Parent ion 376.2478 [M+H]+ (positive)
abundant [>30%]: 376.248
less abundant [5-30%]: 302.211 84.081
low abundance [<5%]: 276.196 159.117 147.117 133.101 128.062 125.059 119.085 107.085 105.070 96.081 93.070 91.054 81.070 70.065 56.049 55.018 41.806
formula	C22H33NO4
precursor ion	C22H34NO4+
diagnostic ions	70.065 = pyrrolinium (proline/pyrrolidine immonium)
rdbe	7
class	Stemona alkaloids
np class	Alkaloids > Ornithine alkaloids > Stemona alkaloids
smiles	CCC1C2CCCCN3C(C4CC(C)C(=O)O4)CC(C4C(C)C(=O)OC14)C23
instrument	Orbitrap ID-X, MSn scans merged into one pseudo-MS2
collision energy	NCE 20/40/60 merged
